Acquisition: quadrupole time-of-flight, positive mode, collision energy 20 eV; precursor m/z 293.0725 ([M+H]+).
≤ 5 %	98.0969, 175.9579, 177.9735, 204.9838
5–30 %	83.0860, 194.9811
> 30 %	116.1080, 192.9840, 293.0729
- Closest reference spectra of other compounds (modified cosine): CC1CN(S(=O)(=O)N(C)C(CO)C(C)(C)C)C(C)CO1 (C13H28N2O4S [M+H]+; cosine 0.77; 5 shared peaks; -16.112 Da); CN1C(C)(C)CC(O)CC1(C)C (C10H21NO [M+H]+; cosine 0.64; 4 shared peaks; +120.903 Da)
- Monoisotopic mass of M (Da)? 292.0648
- Possible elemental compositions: C10H14F5O2P (+0.2 ppm), C11H17ClN2O3S (+1.3 ppm), C8H18ClFN2O4S (-2.6 ppm), C9H8N8O4 (-5.6 ppm); 56 CHNOPSFCl formulas within 10 ppm
- Elemental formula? C11H17ClN2O3S
- Precursor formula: C11H18ClN2O3S+
- Write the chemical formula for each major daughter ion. 192.9840 C5H6ClN2O2S+, 116.1080 C6H14NO+, 83.0860 C6H11+
- Total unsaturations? 4
- What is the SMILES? CCC(C)C(CO)NS(=O)(=O)c1cncc(Cl)c1
